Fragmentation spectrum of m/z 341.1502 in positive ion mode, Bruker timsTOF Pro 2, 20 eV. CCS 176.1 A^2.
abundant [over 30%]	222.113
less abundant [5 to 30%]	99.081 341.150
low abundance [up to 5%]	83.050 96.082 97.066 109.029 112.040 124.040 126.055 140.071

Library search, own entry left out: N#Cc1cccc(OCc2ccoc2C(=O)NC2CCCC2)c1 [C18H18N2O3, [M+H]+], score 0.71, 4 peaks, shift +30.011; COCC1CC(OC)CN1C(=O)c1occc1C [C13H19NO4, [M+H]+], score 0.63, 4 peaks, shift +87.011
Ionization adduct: [M+H]+
Possible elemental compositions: C16H21FN2O5 (-1.5 ppm), C19H20N2O4 (+1.8 ppm), C22H19F3 (-2.8 ppm), C8H21F4N6O2P (+8.7 ppm), C17H19F3N2O2 (+9.0 ppm); 60 CHNOPSFCl formulas within 10 ppm
Candidate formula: C19H20N2O4
Assign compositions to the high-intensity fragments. 222.113 C12H16NO3+; 124.040 C6H6NO2+; 112.040 C5H6NO2+; 109.029 C6H5O2+; 99.081 C6H11O+
Annotation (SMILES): CC(NC(=O)c1occc1COc1cccc(C#N)c1)C1CCCO1
